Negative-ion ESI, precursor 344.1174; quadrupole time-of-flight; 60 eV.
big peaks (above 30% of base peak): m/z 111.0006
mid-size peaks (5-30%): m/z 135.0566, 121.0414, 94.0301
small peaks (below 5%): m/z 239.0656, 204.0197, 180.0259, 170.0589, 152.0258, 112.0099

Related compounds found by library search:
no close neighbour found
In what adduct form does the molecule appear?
[M-H]-
Which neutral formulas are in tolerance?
C18H20ClN3O2 (+0.8 ppm), C13H23ClF3N3S (-1.9 ppm), C16H25ClNO3P (-4.0 ppm), C12H25Cl2N3O4 (+7.1 ppm), C16H19ClF3N3 (+7.9 ppm); 65 CHNOPSFCl formulas within 10 ppm
Q: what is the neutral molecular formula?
C18H20ClN3O2
Ring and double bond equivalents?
10
So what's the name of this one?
N-[1-(4-chlorophenyl)cyclobutyl]-3-(3-cyclopropyl-1,2,4-oxadiazol-5-yl)propanamide
Structure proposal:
O=C(CCc1nc(C2CC2)no1)NC1(c2ccc(Cl)cc2)CCC1
